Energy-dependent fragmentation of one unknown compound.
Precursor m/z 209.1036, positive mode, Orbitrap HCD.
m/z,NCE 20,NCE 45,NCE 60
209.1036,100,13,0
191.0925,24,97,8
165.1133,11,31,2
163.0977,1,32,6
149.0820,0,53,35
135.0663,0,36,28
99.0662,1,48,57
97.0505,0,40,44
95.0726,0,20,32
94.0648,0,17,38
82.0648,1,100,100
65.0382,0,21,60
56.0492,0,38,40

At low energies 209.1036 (C9H13N4O2+) dominates the spectrum; 82.0648 (C5H8N+) does so at high energies.
How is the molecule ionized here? [M+H]+. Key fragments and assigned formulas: 191.0925 C9H11N4O+, 165.1133 C8H13N4+, 163.0977 C8H11N4+, 149.0820 C7H9N4+, 135.0663 C6H7N4+, 99.0662 C3H7N4+, 97.0505 C3H5N4+, 95.0726 C6H9N+. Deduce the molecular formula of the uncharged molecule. C9H12N4O2. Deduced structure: CC1=C(C(=O)O)C(C)n2ncnc2N1C. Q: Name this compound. 4,5,7-trimethyl-4H,7H-[1,2,4]triazolo[1,5-a]pyrimidine-6-carboxylic acid.
